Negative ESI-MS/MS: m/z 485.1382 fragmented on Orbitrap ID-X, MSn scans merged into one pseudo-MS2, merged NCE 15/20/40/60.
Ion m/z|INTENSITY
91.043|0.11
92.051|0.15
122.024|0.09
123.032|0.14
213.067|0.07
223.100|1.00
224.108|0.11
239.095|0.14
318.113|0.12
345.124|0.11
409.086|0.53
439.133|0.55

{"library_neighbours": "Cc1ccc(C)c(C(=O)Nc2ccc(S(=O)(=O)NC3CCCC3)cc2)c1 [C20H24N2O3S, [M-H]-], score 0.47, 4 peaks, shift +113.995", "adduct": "[M+HCOO]-", "neutral_mass": "440.1406", "candidate_formulas": "C23H24N2O5S (-1.4 ppm), C25H25ClO5 (+2.1 ppm), C17H29ClN2O7S (+3.6 ppm), C19H26ClN4O4P (+4.5 ppm), C12H27ClF2N6O5S (-4.6 ppm); 130 CHNOPSFCl formulas within 5 ppm", "formula": "C23H24N2O5S", "fragments": "439.133 C23H23N2O5S-, 409.086 C21H17N2O5S-, 224.108 C15H14NO-, 92.051 C6H6N-, 91.043 C6H5N-", "rdbe": "13", "name": "N-[4-[(2,5-dimethoxyphenyl)sulfamoyl]phenyl]-3-phenylpropanamide", "smiles": "COc1ccc(OC)c(NS(=O)(=O)c2ccc(NC(=O)CCc3ccccc3)cc2)c1"}
